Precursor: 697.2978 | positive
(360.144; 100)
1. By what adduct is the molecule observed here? [2M+Na]+
2. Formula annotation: C18H19N5O2
3. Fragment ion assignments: 360.144 C18H19N5NaO2+
4. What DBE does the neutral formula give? 12
5. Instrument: Bruker timsTOF Pro 2
6. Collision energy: 20/40/60 eV combined
7. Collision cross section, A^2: 252.4
